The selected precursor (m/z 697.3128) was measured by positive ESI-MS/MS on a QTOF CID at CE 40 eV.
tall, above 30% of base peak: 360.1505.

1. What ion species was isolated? [2M+Na]+
2. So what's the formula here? C14H22F3N3O3
